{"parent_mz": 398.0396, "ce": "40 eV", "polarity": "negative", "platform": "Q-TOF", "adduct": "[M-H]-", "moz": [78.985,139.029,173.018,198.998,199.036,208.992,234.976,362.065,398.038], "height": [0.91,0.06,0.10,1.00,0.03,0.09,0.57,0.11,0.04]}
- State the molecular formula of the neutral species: C16H18ClN3O3S2
- Proposed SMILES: CS(=O)(=O)CC1CCN(C(=O)Nc2ccc(-c3ccc(Cl)s3)nc2)C1
